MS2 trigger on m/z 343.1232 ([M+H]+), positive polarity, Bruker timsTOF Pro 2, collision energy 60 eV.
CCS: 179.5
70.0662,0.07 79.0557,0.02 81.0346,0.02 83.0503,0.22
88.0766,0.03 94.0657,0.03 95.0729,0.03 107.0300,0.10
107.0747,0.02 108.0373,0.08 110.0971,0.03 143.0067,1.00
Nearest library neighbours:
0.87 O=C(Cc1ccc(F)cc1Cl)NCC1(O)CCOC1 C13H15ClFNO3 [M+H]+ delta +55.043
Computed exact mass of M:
342.1146
What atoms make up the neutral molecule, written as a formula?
C16H20ClFN2O3
From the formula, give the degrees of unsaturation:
7
Elucidated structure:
CC1CN(C(=O)NCc2ccc(Cl)cc2F)CC2(CCOC2)O1
